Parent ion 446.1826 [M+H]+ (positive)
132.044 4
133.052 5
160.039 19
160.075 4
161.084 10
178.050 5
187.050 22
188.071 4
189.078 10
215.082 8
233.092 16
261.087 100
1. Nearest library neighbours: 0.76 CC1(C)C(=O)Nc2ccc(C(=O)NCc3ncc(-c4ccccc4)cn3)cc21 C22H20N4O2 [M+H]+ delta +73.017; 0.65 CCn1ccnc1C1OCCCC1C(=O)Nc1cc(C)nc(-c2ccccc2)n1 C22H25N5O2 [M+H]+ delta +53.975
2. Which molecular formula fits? C24H23N5O4
3. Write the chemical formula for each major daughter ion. 215.082 C12H11N2O2+; 187.050 C10H7N2O2+
4. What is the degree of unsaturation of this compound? 16
5. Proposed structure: CCOc1ccc(-n2ccc(=O)c(C(=O)Nc3c(C)n(C)n(-c4ccccc4)c3=O)n2)cc1
6. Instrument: Orbitrap ID-X
7. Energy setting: NCE 45%
